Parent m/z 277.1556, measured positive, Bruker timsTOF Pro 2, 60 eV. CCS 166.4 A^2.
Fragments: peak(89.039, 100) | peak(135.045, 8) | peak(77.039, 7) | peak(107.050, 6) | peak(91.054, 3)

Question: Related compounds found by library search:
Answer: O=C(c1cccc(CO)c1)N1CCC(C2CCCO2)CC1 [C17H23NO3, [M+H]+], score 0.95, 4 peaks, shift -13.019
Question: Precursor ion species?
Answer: [M+H]+
Question: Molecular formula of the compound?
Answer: C15H20N2O3
Question: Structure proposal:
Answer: CNC(=O)C1(C)CCN(C(=O)c2cccc(CO)c2)C1
